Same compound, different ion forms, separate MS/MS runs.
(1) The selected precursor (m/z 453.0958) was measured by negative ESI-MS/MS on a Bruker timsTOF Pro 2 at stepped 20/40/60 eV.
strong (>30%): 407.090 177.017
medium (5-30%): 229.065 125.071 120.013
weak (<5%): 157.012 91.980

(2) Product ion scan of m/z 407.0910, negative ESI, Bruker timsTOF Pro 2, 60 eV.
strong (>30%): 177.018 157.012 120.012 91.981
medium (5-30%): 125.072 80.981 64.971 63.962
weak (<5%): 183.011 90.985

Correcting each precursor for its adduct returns 408.0976 from 453.0958 as [M+HCOO]-, 408.0983 from 407.0910 as [M-H]-.
FORMULA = C19H21FN2O3S2
FRAGMENTS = from the [M+HCOO]- precursor, 407.090 C19H20FN2O3S2-; 229.065 C9H13N2O3S-; 125.071 C6H9N2O-; 120.013 C3H6NO2S-
SMILES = O=C(NC(CN1CCCS1(=O)=O)C1CC1)c1ccc(-c2ccccc2F)s1
NAME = N-[1-cyclopropyl-2-(1,1-dioxo-1lambda6,2-thiazolidin-2-yl)ethyl]-5-(2-fluorophenyl)thiophene-2-carboxamide
